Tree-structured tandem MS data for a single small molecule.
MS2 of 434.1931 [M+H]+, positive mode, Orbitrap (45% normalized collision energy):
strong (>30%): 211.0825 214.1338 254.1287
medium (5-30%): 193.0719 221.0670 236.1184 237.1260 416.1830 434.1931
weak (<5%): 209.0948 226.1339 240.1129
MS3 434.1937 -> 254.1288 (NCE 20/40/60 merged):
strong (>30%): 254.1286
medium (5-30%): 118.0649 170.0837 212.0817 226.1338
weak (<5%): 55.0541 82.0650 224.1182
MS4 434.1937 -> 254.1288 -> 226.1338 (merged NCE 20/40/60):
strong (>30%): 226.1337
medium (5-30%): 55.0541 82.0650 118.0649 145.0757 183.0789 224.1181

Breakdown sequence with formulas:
C22H24N7O3+ -(C7H8N4O2)-> C15H16N3O+ -(CO)-> C14H16N3+
{"formula": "C22H23N7O3", "smiles": "Cn1c(=O)c2c(ncn2CC(=O)Nc2ccccc2-c2cn3c(n2)CCCC3)n(C)c1=O"}
